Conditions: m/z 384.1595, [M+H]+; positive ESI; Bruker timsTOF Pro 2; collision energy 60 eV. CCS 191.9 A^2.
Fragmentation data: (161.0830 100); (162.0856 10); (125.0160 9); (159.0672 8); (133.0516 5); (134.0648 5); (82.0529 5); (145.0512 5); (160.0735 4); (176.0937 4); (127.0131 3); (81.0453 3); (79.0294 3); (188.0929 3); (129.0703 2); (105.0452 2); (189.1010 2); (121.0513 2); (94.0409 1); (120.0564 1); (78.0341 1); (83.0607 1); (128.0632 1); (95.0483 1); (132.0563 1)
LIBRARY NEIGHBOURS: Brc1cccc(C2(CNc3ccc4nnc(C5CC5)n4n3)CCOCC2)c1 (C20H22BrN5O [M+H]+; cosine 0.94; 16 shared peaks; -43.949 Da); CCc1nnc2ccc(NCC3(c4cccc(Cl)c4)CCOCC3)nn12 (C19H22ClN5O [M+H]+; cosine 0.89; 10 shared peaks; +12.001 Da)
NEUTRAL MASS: 383.1513
FORMULA: C20H22ClN5O
FRAGMENTS: 161.0830 C8H9N4+; 159.0672 C8H7N4+; 145.0512 C7H5N4+; 133.0516 C6H5N4+; 125.0160 C7H6Cl+
DIAGNOSTIC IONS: 125.0160 = chlorobenzyl
SMILES: n12nc(NCC3(c4ccc(Cl)cc4)CCOCC3)ccc1nnc2C1CC1
